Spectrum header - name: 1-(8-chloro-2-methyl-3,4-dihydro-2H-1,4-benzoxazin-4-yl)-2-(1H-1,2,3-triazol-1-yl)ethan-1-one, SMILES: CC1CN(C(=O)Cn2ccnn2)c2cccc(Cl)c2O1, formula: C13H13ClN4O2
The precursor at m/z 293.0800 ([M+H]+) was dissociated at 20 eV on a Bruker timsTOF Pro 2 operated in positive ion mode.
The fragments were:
HIGH, > 30 %: [189.079 / 196.053 [C10H11ClNO+] / 222.032 [C11H9ClNO2+] / 293.080 [C13H14ClN4O2+]]
MID, 5–30 %: [146.060 [C9H8NO+] / 160.076 [C10H10NO+] / 161.083 / 225.051 / 226.044 / 265.074]
LOW, ≤ 5 %: [141.010 [C7H6ClO+] / 168.021 [C8H7ClNO+] / 184.053 [C9H11ClNO+] / 194.036 [C11H4N3O+]]
